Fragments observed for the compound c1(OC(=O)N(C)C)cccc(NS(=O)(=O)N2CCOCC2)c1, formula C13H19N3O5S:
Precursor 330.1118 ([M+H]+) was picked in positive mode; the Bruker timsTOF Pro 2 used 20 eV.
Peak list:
- 72.045 : 483
- 86.060 : 88
- 179.082 : 183
- 180.090 : 773
- 221.093 : 115
- 243.044 : 1000
- 266.150 : 138
- 330.113 : 119
Ion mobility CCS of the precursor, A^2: 165.1
